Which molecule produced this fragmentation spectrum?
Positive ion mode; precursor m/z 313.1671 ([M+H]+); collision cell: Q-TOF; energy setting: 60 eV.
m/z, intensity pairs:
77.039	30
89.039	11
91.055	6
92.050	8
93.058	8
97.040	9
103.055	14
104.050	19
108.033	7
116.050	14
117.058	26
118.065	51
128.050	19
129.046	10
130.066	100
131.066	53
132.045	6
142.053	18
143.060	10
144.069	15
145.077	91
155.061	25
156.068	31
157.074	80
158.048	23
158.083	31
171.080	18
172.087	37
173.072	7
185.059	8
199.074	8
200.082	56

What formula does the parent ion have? C17H21N4O2+. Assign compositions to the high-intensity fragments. 200.082 C11H10N3O+; 172.087 C10H10N3+; 158.083 C10H10N2+; 156.068 C10H8N2+; 155.061 C10H7N2+; 145.077 C9H9N2+; 128.050 C9H6N+; 77.039 C6H5+. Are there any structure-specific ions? 77.039 = phenyl. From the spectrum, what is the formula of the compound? C17H20N4O2. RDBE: 10. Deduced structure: c1ccccc1-n1ncc(NC(=O)N2C3CCC2COC3)c1C.
